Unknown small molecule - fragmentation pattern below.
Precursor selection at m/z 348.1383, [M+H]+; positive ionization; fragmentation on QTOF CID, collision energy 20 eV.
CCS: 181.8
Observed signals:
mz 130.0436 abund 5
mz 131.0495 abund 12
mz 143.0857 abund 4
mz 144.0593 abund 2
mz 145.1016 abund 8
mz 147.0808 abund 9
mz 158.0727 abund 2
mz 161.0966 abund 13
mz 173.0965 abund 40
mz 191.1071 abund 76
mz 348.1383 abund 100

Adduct [M+H]+ -> M = 348.1383 - 1.0073 = 347.1310 Da
Within 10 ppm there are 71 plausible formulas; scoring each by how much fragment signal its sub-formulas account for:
C17H19ClFN5 -0.8 ppm, 100%
C17H21N3O3S +1.9 ppm, 100%
C12H16F3N7O2 -2.1 ppm, 100%
C22H18FNO2 -3.3 ppm, 100%
C14H19F2N3O5 +5.0 ppm, 100%
Product-ion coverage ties C17H21N3O3S with C17H19ClFN5; formula assigned as C17H21N3O3S (+1.9 ppm, RDBE 9).
Proposed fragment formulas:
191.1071 C12H15O2+, loss of C5H7N3OS
173.0965 C12H13O+, loss of C5H9N3O2S
161.0966 C11H13O+, loss of C6H9N3O2S
147.0808 C10H11O+, loss of C7H11N3O2S
145.1016 C11H13+, loss of C6H9N3O3S
131.0495 C9H7O+, loss of C8H15N3O2S
130.0436 C4H8N3S+, loss of C13H14O3
Fragmentation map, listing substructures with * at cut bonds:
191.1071 *C1(c2ccccc2OC)CCOCC1
161.0966 *c1ccccc1C1(*)CCOCC1
130.0436 *Nc1nnc(CC)s1
Best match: N-(5-ethyl-1,3,4-thiadiazol-2-yl)-4-(2-methoxyphenyl)oxane-4-carboxamide (C17H21N3O3S), SMILES CCc1nnc(NC(=O)C2(c3ccccc3OC)CCOCC2)s1
